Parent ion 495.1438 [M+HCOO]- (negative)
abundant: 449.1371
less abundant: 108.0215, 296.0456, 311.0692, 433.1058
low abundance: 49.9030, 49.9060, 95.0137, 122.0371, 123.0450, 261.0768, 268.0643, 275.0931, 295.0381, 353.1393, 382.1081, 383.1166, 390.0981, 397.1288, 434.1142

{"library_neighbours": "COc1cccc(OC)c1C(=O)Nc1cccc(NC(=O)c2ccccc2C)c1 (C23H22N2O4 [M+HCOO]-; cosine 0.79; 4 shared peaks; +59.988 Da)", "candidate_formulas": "C24H23ClN4O3 (-0.6 ppm), C13H21F2N10O4P (+0.7 ppm), C20H32FO4PS2 (-1.7 ppm), C10H25ClF5N8O2P (+2.0 ppm), C22H22ClF3N4O (+4.8 ppm); 138 CHNOPSFCl formulas within 5 ppm", "formula": "C24H23ClN4O3", "fragments": "449.1371 C24H22ClN4O3-; 433.1058 C23H18ClN4O3-; 123.0450 C7H7O2-", "smiles": "COc1cc(OC)cc(C(=O)Nc2ccc(Cl)c(-c3nc4ccc(N(C)C)cc4[nH]3)c2)c1", "name": "HhAntag", "instrument": "Orbitrap ID-X", "collision_energy": "merged NCE 15/20/60"}
